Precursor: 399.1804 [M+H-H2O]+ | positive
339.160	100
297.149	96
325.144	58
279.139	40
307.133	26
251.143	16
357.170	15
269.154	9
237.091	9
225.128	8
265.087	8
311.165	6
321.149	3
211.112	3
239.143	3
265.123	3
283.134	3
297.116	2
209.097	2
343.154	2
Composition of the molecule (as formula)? C23H28O7
Write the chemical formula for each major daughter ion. 339.160 C21H23O4+, 325.144 C20H21O4+, 307.133 C20H19O3+, 297.149 C19H21O3+, 279.139 C19H19O2+
What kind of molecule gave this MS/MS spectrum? Steroids and steroid derivatives
Biosynthetic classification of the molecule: Terpenoids > Diterpenoids > Abeoabietane diterpenoids
Predicted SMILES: COC(=O)C1(C)C(=O)C=CC2(C)c3c(O)cc(C(C)C)cc3C(O)C(OC(C)=O)C12
Where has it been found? Leonurus sibiricus, Chaiturus marrubiastrum
Which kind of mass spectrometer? Orbitrap ID-X
Which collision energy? 15% (normalized)
